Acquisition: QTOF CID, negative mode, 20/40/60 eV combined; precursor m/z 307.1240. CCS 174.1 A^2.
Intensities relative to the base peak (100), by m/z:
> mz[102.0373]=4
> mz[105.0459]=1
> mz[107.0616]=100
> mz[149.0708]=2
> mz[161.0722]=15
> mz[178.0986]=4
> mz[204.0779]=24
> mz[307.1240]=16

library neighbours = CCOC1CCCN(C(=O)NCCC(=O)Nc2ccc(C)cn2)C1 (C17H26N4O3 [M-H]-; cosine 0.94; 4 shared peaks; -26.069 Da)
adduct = [M-H]-
neutral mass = 308.1307
formula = C14H20N4O2S
groups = amide; urea; thioether; pyridine
smiles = Cc1ccc(NC(=O)CCNC(=O)N2CCSCC2)nc1
